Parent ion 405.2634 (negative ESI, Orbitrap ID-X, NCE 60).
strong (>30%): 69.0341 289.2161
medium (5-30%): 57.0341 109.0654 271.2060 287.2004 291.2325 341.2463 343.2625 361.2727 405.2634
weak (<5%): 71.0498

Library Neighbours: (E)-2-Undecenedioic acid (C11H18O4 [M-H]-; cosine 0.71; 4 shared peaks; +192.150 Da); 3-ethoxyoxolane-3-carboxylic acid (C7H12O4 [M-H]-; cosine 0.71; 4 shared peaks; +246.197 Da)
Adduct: [M-H]-
Neutral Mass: 406.2719
Formula: C24H38O5
Np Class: Terpenoids > Steroids
Name: 7 alpha,12alpha-Dihydroxy-3-ketocholanic acid
Smiles: CC(CCC(=O)O)C1CCC2C3C(O)CC4CC(=O)CCC4(C)C3CC(O)C12C
Reported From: Pimelobacter simplex
